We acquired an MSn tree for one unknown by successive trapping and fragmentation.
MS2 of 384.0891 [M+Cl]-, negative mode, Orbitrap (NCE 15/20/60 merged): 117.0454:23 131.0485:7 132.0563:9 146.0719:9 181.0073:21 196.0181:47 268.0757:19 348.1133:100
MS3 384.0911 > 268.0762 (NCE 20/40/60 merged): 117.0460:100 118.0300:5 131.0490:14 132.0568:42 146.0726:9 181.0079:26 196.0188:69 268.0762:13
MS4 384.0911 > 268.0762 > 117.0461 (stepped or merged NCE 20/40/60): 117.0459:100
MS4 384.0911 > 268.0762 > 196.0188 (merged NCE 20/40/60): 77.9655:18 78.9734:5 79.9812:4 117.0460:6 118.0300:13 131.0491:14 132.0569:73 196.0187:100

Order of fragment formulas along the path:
C15H19ClN5O3S- -(C4H5ClN2)-> C11H14N3O3S- -(C4H9NO3S)-> C7H5N2-
C15H19ClN5O3S- -(C4H5ClN2)-> C11H14N3O3S- -(C4H8O)-> C7H6N3O2S-
formula: C15H19N5O3S
smiles: CC(C)(O)CNS(=O)(=O)c1ccc(C#N)cc1NCc1ccn[nH]1
